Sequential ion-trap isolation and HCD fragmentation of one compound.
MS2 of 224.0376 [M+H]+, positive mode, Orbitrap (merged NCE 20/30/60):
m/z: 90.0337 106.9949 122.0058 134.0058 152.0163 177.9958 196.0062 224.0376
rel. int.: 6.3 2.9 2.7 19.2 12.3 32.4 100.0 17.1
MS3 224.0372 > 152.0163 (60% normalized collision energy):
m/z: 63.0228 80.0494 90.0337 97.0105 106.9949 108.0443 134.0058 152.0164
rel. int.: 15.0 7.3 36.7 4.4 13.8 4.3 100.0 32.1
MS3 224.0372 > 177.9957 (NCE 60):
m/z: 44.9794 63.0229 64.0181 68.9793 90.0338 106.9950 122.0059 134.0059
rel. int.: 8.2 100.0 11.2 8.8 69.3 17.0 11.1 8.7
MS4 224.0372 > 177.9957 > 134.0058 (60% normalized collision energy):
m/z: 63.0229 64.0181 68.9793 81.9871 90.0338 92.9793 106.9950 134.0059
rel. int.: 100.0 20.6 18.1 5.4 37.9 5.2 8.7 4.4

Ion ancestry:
C10H10NO3S+ -(C3H4O2)-> C7H6NOS+
C10H10NO3S+ -(C2H6O)-> C8H4NO2S+ -(CO2)-> C7H4NS+
Molecular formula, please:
C10H9NO3S
Can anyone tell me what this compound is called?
4-Ethoxythieno[2,3-b]pyridine-2-carboxylic acid
Suggested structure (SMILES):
CCOc1ccnc2sc(C(=O)O)cc12
